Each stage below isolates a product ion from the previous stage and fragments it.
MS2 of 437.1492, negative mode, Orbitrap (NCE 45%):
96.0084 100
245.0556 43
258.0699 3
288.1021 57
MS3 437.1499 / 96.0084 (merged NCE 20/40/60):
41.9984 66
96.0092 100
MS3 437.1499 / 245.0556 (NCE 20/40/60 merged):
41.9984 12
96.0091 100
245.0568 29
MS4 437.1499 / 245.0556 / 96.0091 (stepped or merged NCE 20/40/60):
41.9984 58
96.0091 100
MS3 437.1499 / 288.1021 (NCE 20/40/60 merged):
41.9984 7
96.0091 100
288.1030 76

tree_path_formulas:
C27H21N2O4-, minus C23H19NO2 gives C4H2NO2-
C27H21N2O4-, minus C15H12 gives C12H9N2O4-, minus C8H7NO2 gives C4H2NO2-
C27H21N2O4-, minus C8H7NO2 gives C19H14NO2-
Adduct	[M-H]-
Formula	C27H22N2O4
Smiles	COc1ccc(C(=O)NN2C(=O)C3C4c5ccccc5C(C)(c5ccccc54)C3C2=O)cc1
